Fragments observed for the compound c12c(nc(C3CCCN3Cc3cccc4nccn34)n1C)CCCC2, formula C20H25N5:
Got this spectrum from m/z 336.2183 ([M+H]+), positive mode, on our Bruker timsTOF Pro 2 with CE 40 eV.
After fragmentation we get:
131.061,1.00 "C8H7N2+"
137.108,0.47 "C8H13N2+"
149.108,0.02 "C9H13N2+"
161.107,0.03 "C10H13N2+"
176.131,0.08 "C11H16N2+"
177.138,0.12 "C11H17N2+"
189.140,0.10 "C12H17N2+"
200.119,0.07 "C12H14N3+"
336.217,0.02 "C20H26N5+"
Ion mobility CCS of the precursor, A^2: 172.7
